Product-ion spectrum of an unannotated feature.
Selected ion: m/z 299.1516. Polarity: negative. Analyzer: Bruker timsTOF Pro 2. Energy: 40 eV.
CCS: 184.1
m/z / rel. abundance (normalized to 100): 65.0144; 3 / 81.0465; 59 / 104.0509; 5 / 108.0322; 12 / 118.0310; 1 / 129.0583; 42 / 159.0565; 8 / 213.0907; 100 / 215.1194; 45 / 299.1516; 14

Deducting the [M-H]- adduct from the precursor gives 299.1516 + 1.0073 = 300.1589 Da.
Candidate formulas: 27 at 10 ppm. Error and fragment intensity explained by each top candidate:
C16H20N4O2 +0.8 ppm, 100%
C11H21ClN8 +3.7 ppm, 100%
C9H17FN10O +6.0 ppm, 100%
C12H16N10 +9.8 ppm, 96%
In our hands C16H20N4O2 and C11H21ClN8 covered the product ions equally; we went with C16H20N4O2 (+0.8 ppm, RDBE 9).
Working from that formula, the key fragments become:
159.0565 C9H7N2O-, loss of C7H12N2O
129.0583 C9H7N-, loss of C7H12N3O2
108.0322 C5H4N2O-, loss of C11H15N2O
104.0509 C7H6N-, loss of C9H13N3O2
81.0465 C4H5N2-, loss of C12H14N2O2
ID: Cc1cc(C(=O)Nc2ccc(CN3CCOCC3)cc2)[nH]n1  FORMULA: C16H20N4O2
